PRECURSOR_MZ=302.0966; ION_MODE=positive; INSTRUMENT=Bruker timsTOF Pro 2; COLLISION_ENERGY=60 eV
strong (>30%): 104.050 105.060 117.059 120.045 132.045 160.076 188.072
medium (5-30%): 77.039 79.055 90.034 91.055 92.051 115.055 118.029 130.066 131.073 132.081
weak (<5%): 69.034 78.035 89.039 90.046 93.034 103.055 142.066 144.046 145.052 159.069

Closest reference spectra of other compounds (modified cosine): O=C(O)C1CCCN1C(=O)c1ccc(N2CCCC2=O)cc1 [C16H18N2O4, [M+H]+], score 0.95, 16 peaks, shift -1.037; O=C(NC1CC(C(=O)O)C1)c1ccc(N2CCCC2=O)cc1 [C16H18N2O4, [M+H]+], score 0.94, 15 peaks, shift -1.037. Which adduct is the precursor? [M+H]+. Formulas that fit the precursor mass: C11H18ClF2NO4 (+0.3 ppm), C12H16FN3O3S (-1.1 ppm), C15H15N3O2S (+2.7 ppm), C8H15F3N5O2P (-7.4 ppm); 42 CHNOPSFCl formulas within 10 ppm. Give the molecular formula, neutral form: C15H15N3O2S. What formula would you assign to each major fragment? 188.072 C11H10NO2+, 160.076 C10H10NO+, 120.045 C7H6NO+, 117.059 C8H7N+, 104.050 C7H6N+. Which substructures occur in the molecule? amide; lactam; benzene ring; thiazole. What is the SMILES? Cc1cnc(NC(=O)c2ccc(N3CCCC3=O)cc2)s1.
